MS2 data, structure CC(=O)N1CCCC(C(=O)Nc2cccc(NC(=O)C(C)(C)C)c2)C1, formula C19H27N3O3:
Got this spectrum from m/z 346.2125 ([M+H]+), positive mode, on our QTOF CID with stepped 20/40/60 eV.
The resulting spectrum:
30-100% | 84.0812 / 112.0761 / 154.0866 / 346.2130
5-30% | 126.0920 / 193.1344 / 244.1452 / 262.1556 / 286.1918 / 304.2025 / 328.2028
0-5% | 202.1346
